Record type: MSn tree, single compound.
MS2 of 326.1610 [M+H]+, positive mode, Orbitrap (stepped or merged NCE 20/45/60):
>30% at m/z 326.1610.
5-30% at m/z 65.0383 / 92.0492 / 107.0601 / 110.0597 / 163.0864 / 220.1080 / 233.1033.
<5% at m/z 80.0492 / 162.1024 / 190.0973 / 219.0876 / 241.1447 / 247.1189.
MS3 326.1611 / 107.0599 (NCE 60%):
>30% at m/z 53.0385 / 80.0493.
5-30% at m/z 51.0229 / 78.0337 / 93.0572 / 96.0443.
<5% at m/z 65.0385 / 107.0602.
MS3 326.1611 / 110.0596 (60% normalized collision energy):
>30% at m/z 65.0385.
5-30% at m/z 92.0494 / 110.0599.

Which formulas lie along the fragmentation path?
C17H20N5O2+, minus C11H13N3O2 gives C6H7N2+
Molecular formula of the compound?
C17H19N5O2
Suggested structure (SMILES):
CCc1cnc2c(c1NCc1ccccn1)c(=O)n(C)c(=O)n2C
